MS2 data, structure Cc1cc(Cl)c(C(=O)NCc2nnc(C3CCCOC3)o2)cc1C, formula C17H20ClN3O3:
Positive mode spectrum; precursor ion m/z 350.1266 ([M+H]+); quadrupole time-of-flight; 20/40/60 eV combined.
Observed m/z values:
[77.039,5] (C6H5+),[103.055,12] (C8H7+),[104.062,4] (C8H8+)
[139.031,15] (C8H8Cl+),[167.026,100] (C9H8ClO+),[350.127,5] (C17H21ClN3O3+)
Ion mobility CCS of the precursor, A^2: 188.2
